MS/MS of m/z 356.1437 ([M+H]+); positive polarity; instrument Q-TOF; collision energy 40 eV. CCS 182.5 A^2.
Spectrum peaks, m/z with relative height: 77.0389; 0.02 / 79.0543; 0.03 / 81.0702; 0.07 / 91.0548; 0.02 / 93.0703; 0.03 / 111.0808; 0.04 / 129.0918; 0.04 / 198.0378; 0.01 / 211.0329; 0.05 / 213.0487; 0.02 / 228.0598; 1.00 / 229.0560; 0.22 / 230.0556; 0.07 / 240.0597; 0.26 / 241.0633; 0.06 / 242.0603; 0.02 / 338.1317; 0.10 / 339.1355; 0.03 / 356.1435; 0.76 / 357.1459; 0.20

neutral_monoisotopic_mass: 355.1354. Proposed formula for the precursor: C19H22N3O2S+. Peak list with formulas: 338.1317 C19H20N3OS+; 240.0597 C13H10N3S+; 228.0598 C12H10N3S+. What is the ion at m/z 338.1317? C19H20N3OS+. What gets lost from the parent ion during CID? H2O (water) to 338.1317. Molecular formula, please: C19H21N3O2S. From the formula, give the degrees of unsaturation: 11. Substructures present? alcohol, benzene ring, thiophene, pyrimidine. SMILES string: OCC1(CNc2ncnc3scc(-c4ccccc4)c23)CCOCC1.
